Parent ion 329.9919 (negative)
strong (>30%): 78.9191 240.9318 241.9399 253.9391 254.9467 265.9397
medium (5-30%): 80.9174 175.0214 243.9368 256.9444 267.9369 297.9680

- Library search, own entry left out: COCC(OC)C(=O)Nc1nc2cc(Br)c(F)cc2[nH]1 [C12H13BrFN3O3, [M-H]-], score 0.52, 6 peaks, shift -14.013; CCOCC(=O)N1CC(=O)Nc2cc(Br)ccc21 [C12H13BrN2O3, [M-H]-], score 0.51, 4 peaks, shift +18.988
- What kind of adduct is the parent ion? [M-H]-
- Which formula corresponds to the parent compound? C11H14BrN3O2S
- Report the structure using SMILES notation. COC(CSc1nc2cc(Br)c(C)nc2[nH]1)OC
- MS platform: Bruker timsTOF Pro 2
- Collision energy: 40 eV
- Collision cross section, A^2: 166.8
